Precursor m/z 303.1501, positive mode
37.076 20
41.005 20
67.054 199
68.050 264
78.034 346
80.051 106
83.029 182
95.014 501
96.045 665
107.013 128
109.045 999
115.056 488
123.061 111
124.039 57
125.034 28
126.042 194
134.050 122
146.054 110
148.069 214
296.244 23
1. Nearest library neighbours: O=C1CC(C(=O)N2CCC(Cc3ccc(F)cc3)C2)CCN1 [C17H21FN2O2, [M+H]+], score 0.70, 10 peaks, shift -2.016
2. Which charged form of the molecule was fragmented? [M+H]+
3. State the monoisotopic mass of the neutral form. 302.1431
4. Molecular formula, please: C17H19FN2O2
5. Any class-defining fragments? 109.045 = fluorobenzyl
6. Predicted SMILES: NCc1cc(C(=O)N2CCCC2Cc2cccc(F)c2)co1
7. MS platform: Bruker timsTOF Pro 2
8. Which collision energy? 60 eV
9. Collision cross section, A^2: 167.4
